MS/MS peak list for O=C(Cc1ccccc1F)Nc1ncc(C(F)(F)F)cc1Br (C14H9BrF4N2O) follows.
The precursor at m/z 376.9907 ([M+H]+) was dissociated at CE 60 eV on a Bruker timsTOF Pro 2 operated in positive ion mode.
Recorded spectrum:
dominant [above 30% of base peak]:
109.0457, 141.0265, 162.0405, 240.9591
intermediate [5-30%]:
83.0302, 135.0298, 161.0327, 223.9326
minor [below 5%]:
114.0161, 171.9642, 203.9260, 220.9529
